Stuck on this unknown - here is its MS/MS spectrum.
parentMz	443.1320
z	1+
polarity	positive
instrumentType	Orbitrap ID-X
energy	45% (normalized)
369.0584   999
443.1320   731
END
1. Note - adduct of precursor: [M+Na]+
2. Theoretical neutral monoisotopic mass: 420.1420
3. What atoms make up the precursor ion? C21H24NaO9+
4. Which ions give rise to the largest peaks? 369.0584 C17H14NaO8+
5. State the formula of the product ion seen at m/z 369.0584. C17H14NaO8+
6. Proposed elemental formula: C21H24O9
7. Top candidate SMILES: c1(OC)cc(OC)cc(C(=O)OC)c1C(=O)c1coc(CC(C)OC)c(OC)c1=O
